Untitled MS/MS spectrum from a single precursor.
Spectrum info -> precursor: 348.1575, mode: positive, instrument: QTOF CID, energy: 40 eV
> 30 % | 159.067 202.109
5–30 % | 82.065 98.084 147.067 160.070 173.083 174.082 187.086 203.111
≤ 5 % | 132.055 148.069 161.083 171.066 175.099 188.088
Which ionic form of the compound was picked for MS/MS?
[M+H]+
Elemental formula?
C18H17N7O
Enter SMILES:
N#Cc1nccnc1N1CCN(Cc2nc3ccccc3c(=O)[nH]2)CC1
Common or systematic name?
3-{4-[(4-oxo-3,4-dihydroquinazolin-2-yl)methyl]piperazin-1-yl}pyrazine-2-carbonitrile
